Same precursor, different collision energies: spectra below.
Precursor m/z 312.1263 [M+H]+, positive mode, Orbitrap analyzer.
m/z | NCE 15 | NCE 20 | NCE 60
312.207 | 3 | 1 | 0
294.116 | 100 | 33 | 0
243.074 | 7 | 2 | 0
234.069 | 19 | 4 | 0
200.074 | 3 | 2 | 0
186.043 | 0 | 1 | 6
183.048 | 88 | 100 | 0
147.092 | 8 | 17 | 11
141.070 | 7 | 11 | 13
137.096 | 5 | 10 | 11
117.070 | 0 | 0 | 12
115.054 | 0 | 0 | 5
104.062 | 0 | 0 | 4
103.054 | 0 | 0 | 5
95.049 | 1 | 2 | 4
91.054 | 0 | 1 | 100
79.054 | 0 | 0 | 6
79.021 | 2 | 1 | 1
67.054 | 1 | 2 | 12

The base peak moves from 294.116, C15H20NO3S+, at the lowest energy to 91.054, C7H7+, at the highest.
{"formula": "C15H21NO4S", "smiles": "c1cc(S(=O)(=O)NC2CCC(C(=O)O)C2)ccc1C(C)C"}
